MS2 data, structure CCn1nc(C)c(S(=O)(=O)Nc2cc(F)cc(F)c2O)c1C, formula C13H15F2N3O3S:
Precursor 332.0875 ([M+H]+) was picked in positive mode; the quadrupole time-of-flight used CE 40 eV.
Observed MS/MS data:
- major, > 30 %: 109.077	124.100
- moderate, 5–30 %: 96.069	97.076	145.034	189.070
- minor, ≤ 5 %: 95.061	108.082	123.093	144.026
Ion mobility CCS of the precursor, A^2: 167.8
